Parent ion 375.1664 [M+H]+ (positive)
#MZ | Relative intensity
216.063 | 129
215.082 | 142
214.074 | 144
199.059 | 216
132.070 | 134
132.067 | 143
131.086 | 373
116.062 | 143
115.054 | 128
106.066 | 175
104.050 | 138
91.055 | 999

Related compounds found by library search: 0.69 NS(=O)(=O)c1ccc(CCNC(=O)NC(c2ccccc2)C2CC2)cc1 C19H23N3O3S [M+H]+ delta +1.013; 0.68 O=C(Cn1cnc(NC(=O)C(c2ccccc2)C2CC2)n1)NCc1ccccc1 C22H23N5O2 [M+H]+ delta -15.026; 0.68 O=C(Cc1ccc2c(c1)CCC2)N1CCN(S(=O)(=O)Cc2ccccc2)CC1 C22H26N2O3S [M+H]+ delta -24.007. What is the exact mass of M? 374.1606. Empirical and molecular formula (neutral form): C21H21F3N2O. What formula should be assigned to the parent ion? C21H22F3N2O+. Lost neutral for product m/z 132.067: C13H14F3O. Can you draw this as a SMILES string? O=C(Nc1cccc2c1CN(CC(F)(F)F)C2)C(c1ccccc1)C1CC1. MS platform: Bruker timsTOF Pro 2. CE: 60 eV. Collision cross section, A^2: 189.8.
